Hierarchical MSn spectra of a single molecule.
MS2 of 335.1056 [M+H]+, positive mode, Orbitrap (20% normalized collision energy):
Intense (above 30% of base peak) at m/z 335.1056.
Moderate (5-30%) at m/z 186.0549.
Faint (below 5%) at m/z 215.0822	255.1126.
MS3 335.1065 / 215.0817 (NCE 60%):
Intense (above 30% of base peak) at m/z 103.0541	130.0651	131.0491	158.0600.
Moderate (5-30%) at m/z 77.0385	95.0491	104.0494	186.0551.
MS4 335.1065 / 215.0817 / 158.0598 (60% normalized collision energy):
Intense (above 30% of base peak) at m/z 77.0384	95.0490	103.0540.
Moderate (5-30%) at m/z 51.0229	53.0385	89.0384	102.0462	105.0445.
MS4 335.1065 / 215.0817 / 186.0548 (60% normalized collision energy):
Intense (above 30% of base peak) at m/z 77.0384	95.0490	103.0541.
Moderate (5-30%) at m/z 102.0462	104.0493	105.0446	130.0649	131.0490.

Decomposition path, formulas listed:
C16H19N2O4S+, minus C4H8O2S gives C12H11N2O2+, minus C2H3NO gives C10H8NO+
C16H19N2O4S+, minus C4H8O2S gives C12H11N2O2+, minus CH3N gives C11H8NO2+
So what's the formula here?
C16H18N2O4S
Report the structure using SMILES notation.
Cc1nc(-c2ccco2)ccc1C(=O)N1CCC(S(C)(=O)=O)C1
